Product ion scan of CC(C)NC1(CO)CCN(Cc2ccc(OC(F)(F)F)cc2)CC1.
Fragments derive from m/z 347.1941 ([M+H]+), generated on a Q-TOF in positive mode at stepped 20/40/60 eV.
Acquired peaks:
**above 30% of base peak** 175.037 [C8H6F3O+]; 288.121 [C14H17F3NO2+]
**5-30%** 109.045; 347.194 [C17H26F3N2O2+]
**below 5%** 68.995 [CF3+]
Ion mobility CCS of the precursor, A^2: 177.4
